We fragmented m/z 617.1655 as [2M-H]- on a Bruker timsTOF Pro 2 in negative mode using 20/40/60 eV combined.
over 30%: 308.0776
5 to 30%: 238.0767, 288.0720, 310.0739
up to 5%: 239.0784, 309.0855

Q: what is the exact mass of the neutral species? 309.0856. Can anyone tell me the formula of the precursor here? C24H29Cl2F6N6O2-. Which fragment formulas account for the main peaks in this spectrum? 288.0720 C12H13ClF2N3O-. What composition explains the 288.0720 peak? C12H13ClF2N3O-. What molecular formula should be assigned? C12H15ClF3N3O. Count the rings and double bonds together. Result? 5. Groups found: amide, tertiary amine, piperidine, trifluoromethyl, aryl chloride. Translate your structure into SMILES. CN1CC(NC(=O)c2cc(Cl)c[nH]2)CCC1C(F)(F)F.
